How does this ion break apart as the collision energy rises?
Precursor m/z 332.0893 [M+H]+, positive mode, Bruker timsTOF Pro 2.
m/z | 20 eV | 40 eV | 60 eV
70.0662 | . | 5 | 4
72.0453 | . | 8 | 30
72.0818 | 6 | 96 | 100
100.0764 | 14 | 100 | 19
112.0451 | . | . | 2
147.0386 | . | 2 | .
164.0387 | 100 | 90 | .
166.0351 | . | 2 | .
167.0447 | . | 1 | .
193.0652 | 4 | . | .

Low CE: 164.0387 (C5H10NO3S+) most intense. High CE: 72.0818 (C4H10N+) most intense.
fragments	164.0387 C5H10NO3S+, 100.0764 C5H10NO+, 72.0818 C4H10N+, 72.0453 C3H6NO+
formula	C10H16F3N3O4S
smiles	CC(C(=O)N(C)C)S(=O)(=O)N1CC(=O)N(CC(F)(F)F)C1
